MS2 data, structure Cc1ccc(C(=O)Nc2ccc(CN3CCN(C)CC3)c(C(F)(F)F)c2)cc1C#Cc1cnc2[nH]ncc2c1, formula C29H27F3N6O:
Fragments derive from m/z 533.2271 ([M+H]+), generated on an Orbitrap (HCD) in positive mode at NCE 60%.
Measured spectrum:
STRONG (above 30% of base peak):
260.0825
MEDIUM (5-30%):
250.0980, 232.0875, 231.0797, 205.0764, 204.0812, 101.1071
WEAK (below 5%):
203.0732
